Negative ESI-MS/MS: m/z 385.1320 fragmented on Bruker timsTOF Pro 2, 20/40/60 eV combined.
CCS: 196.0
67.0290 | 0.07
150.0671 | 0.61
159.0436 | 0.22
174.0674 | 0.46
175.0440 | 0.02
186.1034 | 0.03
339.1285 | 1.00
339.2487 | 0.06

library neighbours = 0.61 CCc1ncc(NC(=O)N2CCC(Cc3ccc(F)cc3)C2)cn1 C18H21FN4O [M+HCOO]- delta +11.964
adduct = [M+HCOO]-
neutral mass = 340.1336
formula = C18H17FN4O2
fragments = 339.1285 C18H16FN4O2-, 186.1034 C11H12N3-, 150.0671 C7H8N3O-, 67.0290 C3H3N2-
neutral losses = CH2O2 (formic acid from the adduct) to 339.1285
smiles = O=C(NCCc1coc(-c2ccc(F)cc2)n1)NCc1ccccn1
